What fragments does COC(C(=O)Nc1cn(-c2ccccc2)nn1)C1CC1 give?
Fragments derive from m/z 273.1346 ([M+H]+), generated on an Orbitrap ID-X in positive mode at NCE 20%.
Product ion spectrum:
55.054 <3> [C4H7+] 81.033 <4> [C5H5O+] 83.049 <2> [C5H7O+] 85.064 <5> [C5H9O+] 94.065 <3> 104.049 <25> 110.060 <2> [C6H8NO+] 159.055 <8> 170.097 <3> 184.063 <6> 185.107 <6> 187.062 <36> [C9H7N4O+] 213.114 <10> [C12H13N4+] 241.109 <100> [C13H13N4O+] 273.136 <6> [C14H17N4O2+]
